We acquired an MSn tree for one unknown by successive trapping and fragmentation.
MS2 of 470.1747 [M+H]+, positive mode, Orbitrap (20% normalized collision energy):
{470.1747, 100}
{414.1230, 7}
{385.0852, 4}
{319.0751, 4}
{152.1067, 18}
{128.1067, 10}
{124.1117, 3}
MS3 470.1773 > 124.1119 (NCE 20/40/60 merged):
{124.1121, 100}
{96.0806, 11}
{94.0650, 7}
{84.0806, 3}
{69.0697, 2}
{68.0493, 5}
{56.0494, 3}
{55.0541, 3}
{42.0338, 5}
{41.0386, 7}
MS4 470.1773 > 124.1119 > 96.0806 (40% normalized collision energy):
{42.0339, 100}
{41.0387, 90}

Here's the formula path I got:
C24H26ClFN5O2+ -(C16H12ClFN4O2)-> C8H14N+ -(C2H4)-> C6H10N+
Formula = C24H25ClFN5O2
Name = Dacomitinib
Smiles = COc1cc2ncnc(Nc3ccc(F)c(Cl)c3)c2cc1NC(=O)C=CCN1CCCCC1
